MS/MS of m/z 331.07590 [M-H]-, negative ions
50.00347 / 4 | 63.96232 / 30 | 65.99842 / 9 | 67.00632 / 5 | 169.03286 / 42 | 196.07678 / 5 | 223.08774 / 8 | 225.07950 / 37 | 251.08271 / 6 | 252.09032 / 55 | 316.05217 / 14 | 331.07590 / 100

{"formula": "C16H16N2O4S", "name": "4-ETHYL-N-(3-METHYL-2-OXO-2,3-DIHYDRO-1,3-BENZOXAZOL-6-YL)BENZENE-1-SULFONAMIDE", "smiles": "CCc1ccc(S(=O)(=O)Nc2ccc3c(c2)oc(=O)n3C)cc1", "instrument": "Orbitrap ID-X, MSn scans merged into one pseudo-MS2", "collision_energy": "merged NCE 20/40/45/60"}
